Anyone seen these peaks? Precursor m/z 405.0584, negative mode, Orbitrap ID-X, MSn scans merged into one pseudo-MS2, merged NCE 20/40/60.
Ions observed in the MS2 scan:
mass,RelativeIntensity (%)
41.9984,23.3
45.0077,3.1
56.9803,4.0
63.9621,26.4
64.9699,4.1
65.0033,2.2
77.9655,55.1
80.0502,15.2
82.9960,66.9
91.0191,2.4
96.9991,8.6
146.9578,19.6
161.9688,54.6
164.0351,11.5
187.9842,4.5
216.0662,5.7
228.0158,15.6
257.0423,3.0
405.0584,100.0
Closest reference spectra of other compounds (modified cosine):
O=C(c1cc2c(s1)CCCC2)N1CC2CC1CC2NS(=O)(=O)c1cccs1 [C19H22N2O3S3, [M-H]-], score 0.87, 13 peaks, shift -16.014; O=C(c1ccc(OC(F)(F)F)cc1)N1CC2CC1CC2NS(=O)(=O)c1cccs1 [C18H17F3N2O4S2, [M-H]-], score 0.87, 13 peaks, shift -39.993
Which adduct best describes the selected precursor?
[M-H]-
Formula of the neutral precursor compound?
C18H18N2O5S2
Parent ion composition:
C18H17N2O5S2-
Do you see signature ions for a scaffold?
41.9984 = cyanate
Calc. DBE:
11
Structure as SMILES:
O=C(c1ccc2c(c1)OCO2)N1CC2CC1CC2NS(=O)(=O)c1cccs1
